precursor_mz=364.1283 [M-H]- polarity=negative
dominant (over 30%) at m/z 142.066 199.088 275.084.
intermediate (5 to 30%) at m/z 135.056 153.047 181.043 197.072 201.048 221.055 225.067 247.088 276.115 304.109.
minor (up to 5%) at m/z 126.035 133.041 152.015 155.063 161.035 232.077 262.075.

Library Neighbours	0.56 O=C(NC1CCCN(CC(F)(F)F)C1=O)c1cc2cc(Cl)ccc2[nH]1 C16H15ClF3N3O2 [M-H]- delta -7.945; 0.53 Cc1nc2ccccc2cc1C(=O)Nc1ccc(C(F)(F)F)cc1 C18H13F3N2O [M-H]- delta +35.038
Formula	C18H18F3N3O2
Fragments	247.088 C16H11N2O-; 225.067 C13H9N2O2-; 221.055 C8H8F3N2O2-; 199.088 C12H11N2O-; 197.072 C12H9N2O-; 181.043 C8H6FN2O2-; 142.066 C10H8N-; 135.056 C7H7N2O-
Smiles	N(C(=O)CNC(=O)C1CNCC1C(F)(F)F)c1cccc2ccccc12
Instrument	Bruker timsTOF Pro 2
Collision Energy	40 eV
Ccs	184.6
